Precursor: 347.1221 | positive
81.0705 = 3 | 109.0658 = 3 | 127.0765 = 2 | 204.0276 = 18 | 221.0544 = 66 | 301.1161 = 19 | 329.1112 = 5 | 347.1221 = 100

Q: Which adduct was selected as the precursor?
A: [M+H]+
Q: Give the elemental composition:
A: C15H17F3N2O4
Q: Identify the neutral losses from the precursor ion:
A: H2O (water) to 329.1112, CH2O2 (formic acid (or H2O + CO)) to 301.1161
Q: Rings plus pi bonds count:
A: 7
Q: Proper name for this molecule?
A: 4-[2-(2,2,2-trifluoroethoxy)pyridine-3-amido]cyclohexane-1-carboxylic acid
Q: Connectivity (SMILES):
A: C(Oc1ncccc1C(=O)NC1CCC(C(=O)O)CC1)C(F)(F)F
Q: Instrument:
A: Bruker timsTOF Pro 2
Q: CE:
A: 20 eV
Q: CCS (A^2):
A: 177.9
